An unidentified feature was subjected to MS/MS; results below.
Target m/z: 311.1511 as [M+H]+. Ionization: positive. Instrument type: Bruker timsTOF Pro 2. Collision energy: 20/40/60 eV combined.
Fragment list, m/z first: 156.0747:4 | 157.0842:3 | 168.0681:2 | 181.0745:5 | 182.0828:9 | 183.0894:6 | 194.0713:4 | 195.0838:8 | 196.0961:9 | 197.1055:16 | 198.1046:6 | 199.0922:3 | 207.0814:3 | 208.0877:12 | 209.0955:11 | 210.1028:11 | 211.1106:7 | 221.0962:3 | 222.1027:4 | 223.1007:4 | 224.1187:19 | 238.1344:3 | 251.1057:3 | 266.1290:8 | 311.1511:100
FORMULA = C17H18N4O2
SMILES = Cc1cc(C)c2ncc(C#N)c(N3CCOC(C(N)=O)C3)c2c1
